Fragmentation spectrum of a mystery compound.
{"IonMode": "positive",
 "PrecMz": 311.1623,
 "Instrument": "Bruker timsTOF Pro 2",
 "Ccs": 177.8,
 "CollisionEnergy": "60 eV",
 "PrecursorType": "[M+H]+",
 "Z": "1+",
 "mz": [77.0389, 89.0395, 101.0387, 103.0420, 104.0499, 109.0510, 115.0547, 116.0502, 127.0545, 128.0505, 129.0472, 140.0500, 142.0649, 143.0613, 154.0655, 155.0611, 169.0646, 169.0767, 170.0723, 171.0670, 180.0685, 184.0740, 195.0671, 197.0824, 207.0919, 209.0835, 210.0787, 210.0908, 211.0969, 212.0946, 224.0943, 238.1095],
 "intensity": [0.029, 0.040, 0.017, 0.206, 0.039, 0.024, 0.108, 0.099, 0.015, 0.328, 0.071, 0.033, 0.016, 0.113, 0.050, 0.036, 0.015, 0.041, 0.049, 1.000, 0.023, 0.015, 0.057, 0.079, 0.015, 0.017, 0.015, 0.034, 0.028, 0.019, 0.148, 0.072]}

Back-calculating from [M+H]+, 311.1623 - 1.0073 yields a neutral mass of 310.1550 Da.
Searched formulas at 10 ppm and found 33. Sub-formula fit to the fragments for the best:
C16H18N6O +2.6 ppm, 97%
C12H23FN2O6 +3.3 ppm, 52%
C15H22N2O5 +6.9 ppm, 68%
Assigned: C16H18N6O; ppm error +2.6; rings + double bonds 11.
Major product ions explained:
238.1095 C13H12N5+, loss of C3H7NO
224.0943 C12H10N5+, loss of C4H9NO
197.0824 C11H9N4+, loss of C5H10N2O
195.0671 C11H7N4+, loss of C5H12N2O
Answer: C16H18N6O, OCC1CN(c2cc(-c3ccccc3)nc3ncnn23)CCN1
